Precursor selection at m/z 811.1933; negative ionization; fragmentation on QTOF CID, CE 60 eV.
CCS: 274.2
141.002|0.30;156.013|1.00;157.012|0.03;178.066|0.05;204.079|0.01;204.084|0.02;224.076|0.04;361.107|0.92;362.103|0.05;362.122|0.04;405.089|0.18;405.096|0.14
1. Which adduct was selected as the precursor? [2M-H]-
2. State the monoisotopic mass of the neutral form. 406.0999
3. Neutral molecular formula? C19H19FN2O5S
4. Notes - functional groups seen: carboxylic acid, amide, sulfonamide, benzene ring, piperidine, aryl fluoride
5. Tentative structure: O=C(O)c1ccc(S(=O)(=O)N2CCC(C(=O)Nc3ccc(F)cc3)CC2)cc1
6. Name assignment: 4-({4-[(4-fluorophenyl)carbamoyl]piperidin-1-yl}sulfonyl)benzoic acid
